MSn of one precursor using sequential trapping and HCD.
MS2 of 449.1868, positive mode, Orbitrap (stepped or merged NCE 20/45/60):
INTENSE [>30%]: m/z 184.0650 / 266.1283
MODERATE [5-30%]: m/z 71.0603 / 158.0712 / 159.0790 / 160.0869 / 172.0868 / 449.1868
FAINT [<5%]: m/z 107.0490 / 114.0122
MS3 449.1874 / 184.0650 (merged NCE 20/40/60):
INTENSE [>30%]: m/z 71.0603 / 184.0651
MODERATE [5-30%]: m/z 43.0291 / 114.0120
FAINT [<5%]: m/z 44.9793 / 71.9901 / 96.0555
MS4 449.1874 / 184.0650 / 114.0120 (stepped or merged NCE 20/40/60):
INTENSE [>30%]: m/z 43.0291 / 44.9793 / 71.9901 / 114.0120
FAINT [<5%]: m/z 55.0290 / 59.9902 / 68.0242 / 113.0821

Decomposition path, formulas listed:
C22H25N8OS+, minus C16H15N3O gives C6H10N5S+
1. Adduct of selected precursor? [M+H]+
2. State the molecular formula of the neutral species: C22H24N8OS
3. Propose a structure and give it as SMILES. CN(C)c1nc(N)nc(CSc2nnc(CCc3ccccc3O)n2-c2ccccc2)n1
